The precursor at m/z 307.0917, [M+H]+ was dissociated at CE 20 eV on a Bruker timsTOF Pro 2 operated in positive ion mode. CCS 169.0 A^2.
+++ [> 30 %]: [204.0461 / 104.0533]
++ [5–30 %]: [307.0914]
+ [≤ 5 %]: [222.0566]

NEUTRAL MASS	306.0838
FORMULA	C15H15FN2O2S
PRECURSOR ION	C15H16FN2O2S+
FRAGMENTS	204.0461 C11H7FNO2+, 104.0533 C4H10NS+
SMILES	Cc1cc(F)cc2c(=O)c(C(=O)N3CCSCC3)c[nH]c12
